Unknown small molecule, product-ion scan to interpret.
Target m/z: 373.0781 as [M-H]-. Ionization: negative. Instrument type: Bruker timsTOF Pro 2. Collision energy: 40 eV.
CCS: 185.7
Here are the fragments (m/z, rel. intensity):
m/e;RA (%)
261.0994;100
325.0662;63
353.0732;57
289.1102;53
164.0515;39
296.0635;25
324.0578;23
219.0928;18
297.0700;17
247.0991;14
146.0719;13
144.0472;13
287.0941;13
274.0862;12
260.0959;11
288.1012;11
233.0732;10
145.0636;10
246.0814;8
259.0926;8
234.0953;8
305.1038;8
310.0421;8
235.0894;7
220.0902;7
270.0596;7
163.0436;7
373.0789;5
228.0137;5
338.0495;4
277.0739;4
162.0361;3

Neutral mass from [M-H]-: 373.0781 + 1.0073 = 374.0854 Da.
My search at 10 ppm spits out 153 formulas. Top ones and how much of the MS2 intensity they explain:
C10H20F5N2O3PS +0.4 ppm, 99%
C17H15FN4O3S +1.3 ppm, 100%
C14H16F2N4O4S -1.8 ppm, 100%
C17H15FN4O3S or C14H16F2N4O4S? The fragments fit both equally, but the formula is C17H15FN4O3S (+1.3 ppm, RDBE 12).
Fragment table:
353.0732 C17H13N4O3S-, loss of hydrogen fluoride (FH)
338.0495 C16H10N4O3S-, loss of CH4F
325.0662 C17H13N2O3S-, loss of FHN2
297.0700 C16H13N2O2S-, loss of CHFN2O
228.0137 C9H7FNO3S-, loss of C8H7N3
164.0515 C9H7FNO-, loss of C8H7N3O2S
146.0719 C8H8N3-, loss of C9H6FNO3S
This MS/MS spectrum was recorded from Cc1cc2cn[nH]c2cc1NS(=O)(=O)c1cc2c(cc1F)NC(=O)CC2, which has the formula C17H15FN4O3S.
